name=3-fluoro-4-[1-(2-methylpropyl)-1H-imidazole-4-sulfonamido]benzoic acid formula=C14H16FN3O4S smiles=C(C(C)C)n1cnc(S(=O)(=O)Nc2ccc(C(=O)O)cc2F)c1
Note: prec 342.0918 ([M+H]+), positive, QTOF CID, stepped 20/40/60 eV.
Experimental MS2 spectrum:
+++ (> 30 %): m/z 138.036 [C7H5FNO+] 187.054 [C7H11N2O2S+]
++ (5–30 %): m/z 110.041 [C6H5FN+] 155.038 205.065 342.093 [C14H17FN3O4S+]
+ (≤ 5 %): m/z 84.081 90.035 130.992 [C3H3N2O2S+]
Collision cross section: 178.6
